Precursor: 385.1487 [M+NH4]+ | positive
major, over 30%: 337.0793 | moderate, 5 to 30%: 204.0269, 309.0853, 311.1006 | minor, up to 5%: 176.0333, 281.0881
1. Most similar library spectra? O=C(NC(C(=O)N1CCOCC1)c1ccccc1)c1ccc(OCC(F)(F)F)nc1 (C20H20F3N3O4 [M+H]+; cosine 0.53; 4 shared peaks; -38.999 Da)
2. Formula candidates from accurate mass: C17H16F3N3O3 (+1.4 ppm), C14H17F4N3O4 (-1.8 ppm), C19H23ClFNOS (-6.6 ppm), C8H24ClFN7O2PS (+7.2 ppm), C15H18FN5O3S (+9.4 ppm); 107 CHNOPSFCl formulas within 10 ppm
3. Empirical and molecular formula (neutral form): C17H16F3N3O3
4. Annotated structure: CNC(=O)c1ccc(C)c(NC(=O)c2ccnc(OCC(F)(F)F)c2)c1
5. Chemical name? N-[2-methyl-5-(methylcarbamoyl)phenyl]-2-(2,2,2-trifluoroethoxy)pyridine-4-carboxamide
6. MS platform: Bruker timsTOF Pro 2
7. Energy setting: 40 eV
8. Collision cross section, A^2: 266.2
